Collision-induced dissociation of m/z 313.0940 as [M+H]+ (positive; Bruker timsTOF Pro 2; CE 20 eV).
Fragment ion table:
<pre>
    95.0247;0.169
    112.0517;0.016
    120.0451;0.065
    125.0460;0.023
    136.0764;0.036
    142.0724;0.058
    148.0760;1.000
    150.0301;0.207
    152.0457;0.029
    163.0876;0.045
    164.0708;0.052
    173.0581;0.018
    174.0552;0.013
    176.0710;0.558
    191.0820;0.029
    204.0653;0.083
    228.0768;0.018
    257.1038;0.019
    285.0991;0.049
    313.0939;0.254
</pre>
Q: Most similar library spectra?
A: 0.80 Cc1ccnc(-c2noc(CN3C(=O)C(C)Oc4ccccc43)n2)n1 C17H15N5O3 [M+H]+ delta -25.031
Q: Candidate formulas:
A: C8H9F5N8 (-1.0 ppm), C12H19ClF2N2OS (-2.4 ppm), C15H12N4O4 (+2.8 ppm), C14H23Cl2FS (-4.6 ppm), C15H12F4N2O (-5.9 ppm); 56 CHNOPSFCl formulas within 10 ppm
Q: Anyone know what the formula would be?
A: C15H12N4O4
Q: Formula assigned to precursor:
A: C15H13N4O4+
Q: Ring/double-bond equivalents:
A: 12
Q: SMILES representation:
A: CC1Oc2ccccc2N(Cc2nc(-c3cocn3)no2)C1=O
